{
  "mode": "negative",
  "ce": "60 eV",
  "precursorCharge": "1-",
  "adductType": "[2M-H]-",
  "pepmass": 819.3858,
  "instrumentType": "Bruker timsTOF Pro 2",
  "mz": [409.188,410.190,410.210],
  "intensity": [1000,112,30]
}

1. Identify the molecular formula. C22H26N4O4
2. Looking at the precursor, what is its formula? C44H51N8O8-
3. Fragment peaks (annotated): 409.188 C22H25N4O4-
